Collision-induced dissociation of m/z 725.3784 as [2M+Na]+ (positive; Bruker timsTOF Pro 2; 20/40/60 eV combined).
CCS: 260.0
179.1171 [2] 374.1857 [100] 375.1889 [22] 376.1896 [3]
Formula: C18H26FN3O3
Smiles: CCNC(=O)C1CCCN(C(=O)NC(C)COc2ccc(F)cc2)C1
